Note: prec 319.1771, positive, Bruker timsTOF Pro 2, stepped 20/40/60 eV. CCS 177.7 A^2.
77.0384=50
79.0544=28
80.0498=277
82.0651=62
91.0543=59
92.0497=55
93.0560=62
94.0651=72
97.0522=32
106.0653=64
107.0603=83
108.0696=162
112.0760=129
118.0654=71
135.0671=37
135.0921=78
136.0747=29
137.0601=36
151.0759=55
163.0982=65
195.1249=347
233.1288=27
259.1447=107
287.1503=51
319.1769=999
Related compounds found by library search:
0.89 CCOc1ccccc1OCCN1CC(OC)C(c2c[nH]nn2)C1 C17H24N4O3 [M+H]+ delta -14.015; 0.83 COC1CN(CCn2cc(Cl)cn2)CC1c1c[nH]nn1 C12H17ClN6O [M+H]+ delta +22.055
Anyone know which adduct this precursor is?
[M+H]+
From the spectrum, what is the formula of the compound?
C16H22N4O3
Structure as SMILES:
COc1cccc(OCCN2CC(OC)C(c3c[nH]nn3)C2)c1
